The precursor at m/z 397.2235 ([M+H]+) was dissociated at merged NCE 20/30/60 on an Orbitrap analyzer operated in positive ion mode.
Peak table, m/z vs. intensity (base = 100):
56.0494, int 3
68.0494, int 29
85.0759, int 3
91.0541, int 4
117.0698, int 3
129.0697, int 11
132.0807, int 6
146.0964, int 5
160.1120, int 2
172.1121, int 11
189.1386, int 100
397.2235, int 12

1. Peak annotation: 189.1386 C12H17N2+; 129.0697 C10H9+; 68.0494 C4H6N+
2. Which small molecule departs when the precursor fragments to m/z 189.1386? C10H12N2O3
3. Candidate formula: C22H28N4O3
4. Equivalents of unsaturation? 11
5. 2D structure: CC(C(=O)N1CCN(C(=O)c2ccco2)CC1)N1CC(N)C(c2ccccc2)C1
